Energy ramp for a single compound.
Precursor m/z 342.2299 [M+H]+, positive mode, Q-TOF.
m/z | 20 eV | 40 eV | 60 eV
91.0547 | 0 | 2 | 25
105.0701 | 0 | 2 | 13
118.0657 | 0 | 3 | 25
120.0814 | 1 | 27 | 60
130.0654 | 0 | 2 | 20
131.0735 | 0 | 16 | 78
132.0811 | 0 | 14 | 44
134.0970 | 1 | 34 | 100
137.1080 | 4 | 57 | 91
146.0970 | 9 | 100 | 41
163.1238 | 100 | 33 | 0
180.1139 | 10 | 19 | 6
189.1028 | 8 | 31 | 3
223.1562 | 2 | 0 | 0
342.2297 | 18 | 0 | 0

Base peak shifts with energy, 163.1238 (C10H15N2+) first, then 134.0970 (C9H12N+) at the top of the ramp.
FRAGMENTS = 189.1028 C11H13N2O+, 180.1139 C9H14N3O+, 163.1238 C10H15N2+, 146.0970 C10H12N+, 137.1080 C8H13N2+, 134.0970 C9H12N+, 132.0811 C9H10N+, 131.0735 C9H9N+
FORMULA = C19H27N5O
SMILES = c12ccccc1CN(C(=O)NCCc1c(C)nn(C)c1C)CCN2C
NAME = 1-methyl-N-[2-(1,3,5-trimethyl-1H-pyrazol-4-yl)ethyl]-2,3,4,5-tetrahydro-1H-1,4-benzodiazepine-4-carboxamide
